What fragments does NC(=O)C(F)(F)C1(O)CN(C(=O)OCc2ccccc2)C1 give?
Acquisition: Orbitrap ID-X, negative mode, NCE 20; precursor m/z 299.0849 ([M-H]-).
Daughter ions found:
strong (>30%): 41.998 [CNO-] 84.025 [C4H3FN-] 148.021
medium (5-30%): 104.031 [C4H4F2N-] 191.027 50.003 [C3N-]
weak (<5%): 299.082 [C13H13F2N2O4-] 107.050 [C7H7O-] 64.019 256.079 [C12H12F2NO3-] 128.015
